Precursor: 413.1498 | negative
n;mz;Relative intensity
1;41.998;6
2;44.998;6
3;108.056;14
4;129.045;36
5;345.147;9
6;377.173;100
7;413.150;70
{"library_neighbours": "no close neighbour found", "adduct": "[M+Cl]-", "formula": "C20H22N6O2", "fragments": "377.173 C20H21N6O2-, 345.147 C19H17N6O-, 129.045 C8H5N2-, 108.056 C5H6N3-, 41.998 CNO-", "diagnostic_ions": "41.998 = cyanate", "smiles": "COC1CC(CNC(=O)c2cnc3cnccc3c2)N(c2cc(C)ncn2)C1", "instrument": "Orbitrap ID-X", "collision_energy": "NCE 15/20/60 merged"}
